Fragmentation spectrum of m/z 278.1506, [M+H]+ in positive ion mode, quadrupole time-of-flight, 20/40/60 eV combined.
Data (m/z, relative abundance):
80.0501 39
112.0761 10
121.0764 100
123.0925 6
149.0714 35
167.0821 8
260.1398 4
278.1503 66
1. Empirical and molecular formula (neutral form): C14H19N3O3
2. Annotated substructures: carboxylic acid; amide; pyrrolidine
3. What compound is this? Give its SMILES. Cc1nc(C)c(C(=O)N2CC(C)C(C(=O)O)C2)nc1C
